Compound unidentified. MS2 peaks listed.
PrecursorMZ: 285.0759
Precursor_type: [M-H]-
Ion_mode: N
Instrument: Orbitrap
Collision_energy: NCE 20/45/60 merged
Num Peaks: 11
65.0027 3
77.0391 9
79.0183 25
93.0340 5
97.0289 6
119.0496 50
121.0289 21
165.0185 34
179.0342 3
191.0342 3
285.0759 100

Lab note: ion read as [M-H]-, so M = 285.0759 + 1.0073 = 286.0832 Da.
The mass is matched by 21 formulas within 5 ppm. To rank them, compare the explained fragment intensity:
C10H15N4O4P +0.3 ppm, 100%
C11H15ClN4O3 -0.3 ppm, 100%
C16H14O5 -3.3 ppm, 100%
Fragment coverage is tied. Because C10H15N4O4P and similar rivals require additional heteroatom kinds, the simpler C16H14O5 is chosen (-3.3 ppm; RDBE 10).
Consistent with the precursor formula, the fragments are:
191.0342 C10H7O4-, loss of C6H6O
179.0342 C9H7O4-, loss of C7H6O
165.0185 C8H5O4-, loss of C8H8O
121.0289 C7H5O2-, loss of C9H8O3
119.0496 C8H7O-, loss of C8H6O4
97.0289 C5H5O2-, loss of C11H8O3
93.0340 C6H5O-, loss of C10H8O4
79.0183 C5H3O-, loss of C11H10O4
77.0391 C6H5-, loss of C10H8O5
Putative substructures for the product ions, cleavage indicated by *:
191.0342 *C1CC(=O)c2c(cc(O)c(C)c2O)O1
165.0185 *Oc1cc(O)c(C)c(O)c1C(*)=O
119.0496 *CC(*)c1ccc(O)cc1
93.0340 *c1ccc(O)cc1
The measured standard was Poriol (C16H14O5), SMILES c1cc(O)ccc1C1CC(=O)c2c(cc(O)c(C)c2O)O1.
